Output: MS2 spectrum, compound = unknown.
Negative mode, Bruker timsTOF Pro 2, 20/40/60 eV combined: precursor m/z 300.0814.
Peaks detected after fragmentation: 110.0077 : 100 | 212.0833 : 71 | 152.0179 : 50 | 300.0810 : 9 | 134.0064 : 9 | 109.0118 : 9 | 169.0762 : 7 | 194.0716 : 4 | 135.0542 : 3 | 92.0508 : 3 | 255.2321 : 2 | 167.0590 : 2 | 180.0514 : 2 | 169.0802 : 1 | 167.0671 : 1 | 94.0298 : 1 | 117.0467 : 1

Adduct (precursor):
[M-H]-
Monoisotopic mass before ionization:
301.0885
What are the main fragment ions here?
152.0179 C7H6NOS-; 134.0064 C7H4NS-; 110.0077 C5H4NS-; 109.0118 C6H5S-
Which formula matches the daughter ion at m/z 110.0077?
C5H4NS-
So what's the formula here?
C15H15N3O2S
Rings/DBs:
10
Key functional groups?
amide, thioether, benzene ring, pyridine
Deduced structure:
CC(Sc1ccccn1)C(=O)Nc1ccc(C(N)=O)cc1
